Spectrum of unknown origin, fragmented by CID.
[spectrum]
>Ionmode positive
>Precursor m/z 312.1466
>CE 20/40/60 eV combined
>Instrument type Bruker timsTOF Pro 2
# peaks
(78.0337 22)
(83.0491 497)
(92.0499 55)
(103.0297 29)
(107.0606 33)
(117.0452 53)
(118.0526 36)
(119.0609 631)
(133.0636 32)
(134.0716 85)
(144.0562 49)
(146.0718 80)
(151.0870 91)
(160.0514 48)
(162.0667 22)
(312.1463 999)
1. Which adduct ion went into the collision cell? [M+H]+
2. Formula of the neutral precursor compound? C16H17N5O2
3. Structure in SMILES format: Cc1ncccc1-c1noc(C2OCCC2Cn2cccn2)n1
